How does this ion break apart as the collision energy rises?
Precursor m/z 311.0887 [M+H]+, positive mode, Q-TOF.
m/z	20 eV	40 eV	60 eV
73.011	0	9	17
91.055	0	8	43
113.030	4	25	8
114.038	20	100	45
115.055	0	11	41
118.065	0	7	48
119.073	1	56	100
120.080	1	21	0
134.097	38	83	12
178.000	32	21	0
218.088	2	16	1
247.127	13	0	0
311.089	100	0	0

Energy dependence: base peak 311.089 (C14H19N2O2S2+) at low CE -> 119.073 (C8H9N+) at high CE.
Question: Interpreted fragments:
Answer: 178.000 C5H8NO2S2+; 134.097 C9H12N+; 119.073 C8H9N+; 118.065 C8H8N+; 115.055 C9H7+; 114.038 C5H8NS+; 113.030 C5H7NS+; 91.055 C7H7+
Question: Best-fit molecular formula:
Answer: C14H18N2O2S2
Question: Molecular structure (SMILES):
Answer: CCc1cccc(C)c1NS(=O)(=O)c1sc(C)nc1C
